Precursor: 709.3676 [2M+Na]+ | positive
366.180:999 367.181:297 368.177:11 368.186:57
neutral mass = 343.1896
formula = C19H25N3O3
instrument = Bruker timsTOF Pro 2
collision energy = 20 eV
ccs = 270.5
